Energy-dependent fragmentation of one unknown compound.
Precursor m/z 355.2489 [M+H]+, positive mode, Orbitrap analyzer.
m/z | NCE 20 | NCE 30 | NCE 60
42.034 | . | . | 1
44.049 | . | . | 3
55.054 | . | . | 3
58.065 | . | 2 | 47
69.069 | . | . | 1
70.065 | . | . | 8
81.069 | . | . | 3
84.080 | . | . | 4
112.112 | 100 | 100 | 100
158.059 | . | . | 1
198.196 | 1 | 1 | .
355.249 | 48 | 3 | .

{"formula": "C21H30N4O", "smiles": "Cc1ccc2[nH]c(C(=O)N3CCN(CC4CCCCN4C)CC3)cc2c1"}
